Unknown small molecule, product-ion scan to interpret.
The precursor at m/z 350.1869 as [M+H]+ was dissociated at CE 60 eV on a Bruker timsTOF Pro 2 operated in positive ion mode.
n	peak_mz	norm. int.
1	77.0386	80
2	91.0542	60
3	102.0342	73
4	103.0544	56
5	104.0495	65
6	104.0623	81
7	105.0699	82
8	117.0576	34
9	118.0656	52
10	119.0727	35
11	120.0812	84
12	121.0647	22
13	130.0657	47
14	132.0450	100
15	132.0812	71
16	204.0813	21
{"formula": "C21H23N3O2", "groups": "amide; tertiary amine; nitrile; benzene ring; pyrrolidine", "smiles": "N#Cc1ccccc1OCC(=O)NCc1cccc(CN2CCCC2)c1"}
